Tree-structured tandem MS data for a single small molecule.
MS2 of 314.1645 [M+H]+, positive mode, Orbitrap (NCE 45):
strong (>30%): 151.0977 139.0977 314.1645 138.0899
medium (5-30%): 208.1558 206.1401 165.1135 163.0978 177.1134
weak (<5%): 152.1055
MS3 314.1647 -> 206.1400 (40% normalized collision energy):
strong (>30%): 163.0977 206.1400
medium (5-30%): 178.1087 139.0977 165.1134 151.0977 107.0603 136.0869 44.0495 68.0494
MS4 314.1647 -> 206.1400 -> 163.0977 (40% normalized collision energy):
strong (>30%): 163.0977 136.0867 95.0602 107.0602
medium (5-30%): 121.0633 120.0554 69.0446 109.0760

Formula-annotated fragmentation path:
C13H24N5O2S+ -(C3H8O2S)-> C10H16N5+ -(C2H5N)-> C8H11N4+
Formula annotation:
C13H23N5O2S
In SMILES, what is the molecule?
CCCS(=O)(=O)N1CCN(c2cc(N(C)C)cnn2)CC1
